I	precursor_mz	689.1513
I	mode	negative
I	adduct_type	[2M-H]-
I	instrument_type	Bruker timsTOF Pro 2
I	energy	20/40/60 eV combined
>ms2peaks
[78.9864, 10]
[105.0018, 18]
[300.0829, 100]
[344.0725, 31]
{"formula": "C15H20ClNO4S", "fragments": "344.0725 C15H19ClNO4S-; 300.0829 C14H19ClNO2S-; 105.0018 C3H5O2S-", "smiles": "O=S(=O)(CCN1CCC(c2ccc(Cl)cc2)CC1)CC(=O)O"}
